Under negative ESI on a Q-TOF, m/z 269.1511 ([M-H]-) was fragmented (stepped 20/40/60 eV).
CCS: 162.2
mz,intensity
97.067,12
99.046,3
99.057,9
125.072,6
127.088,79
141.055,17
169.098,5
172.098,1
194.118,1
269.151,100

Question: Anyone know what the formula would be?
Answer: C13H22N2O4
Question: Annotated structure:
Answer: CNC(=O)C1CCCN1C(=O)CC(C)(C)CC(=O)O
Question: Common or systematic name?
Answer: 3,3-dimethyl-5-[2-(methylcarbamoyl)pyrrolidin-1-yl]-5-oxopentanoic acid
